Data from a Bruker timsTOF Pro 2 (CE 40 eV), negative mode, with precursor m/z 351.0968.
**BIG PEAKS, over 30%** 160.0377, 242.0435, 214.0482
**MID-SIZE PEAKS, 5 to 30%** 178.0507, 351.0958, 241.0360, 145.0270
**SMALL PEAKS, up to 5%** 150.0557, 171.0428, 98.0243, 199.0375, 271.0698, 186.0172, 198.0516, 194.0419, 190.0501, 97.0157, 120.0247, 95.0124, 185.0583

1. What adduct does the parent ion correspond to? [M-H]-
2. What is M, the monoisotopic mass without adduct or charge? 352.1035
3. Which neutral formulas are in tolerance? C17H15F3N2O3 (+1.7 ppm), C15H17F5N2S (+2.3 ppm), C15H20N4O2S2 (+3.7 ppm); 108 CHNOPSFCl formulas within 10 ppm
4. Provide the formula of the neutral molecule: C17H15F3N2O3
5. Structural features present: amide; lactam; benzene ring; furan; trifluoromethyl
6. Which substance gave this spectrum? 1-[(furan-2-yl)methyl]-5-oxo-N-[3-(trifluoromethyl)phenyl]pyrrolidine-3-carboxamide
7. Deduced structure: O=C(Nc1cccc(C(F)(F)F)c1)C1CC(=O)N(Cc2ccco2)C1
